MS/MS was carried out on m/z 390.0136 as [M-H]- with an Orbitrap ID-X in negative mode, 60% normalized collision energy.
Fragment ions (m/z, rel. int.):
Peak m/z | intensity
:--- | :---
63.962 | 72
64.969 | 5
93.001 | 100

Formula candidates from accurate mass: C14H12ClF2N3O4S (+0.9 ppm), C9H15ClF5N3O2S2 (-1.4 ppm), C11H13ClF3N3O5S (-2.0 ppm); 103 CHNOPSFCl formulas within 5 ppm. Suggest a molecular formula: C14H12ClF2N3O4S. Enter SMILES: CCS(=O)(=O)c1ncc(Cl)c(C(=O)Nc2ccc(OC(F)F)cc2)n1.
